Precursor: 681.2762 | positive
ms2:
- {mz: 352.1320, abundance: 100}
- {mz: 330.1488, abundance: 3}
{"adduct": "[2M+Na]+", "neutral_mass": "329.1427", "formula": "C19H20FNO3", "instrument": "Bruker timsTOF Pro 2", "collision_energy": "20 eV", "ccs": "241.7"}
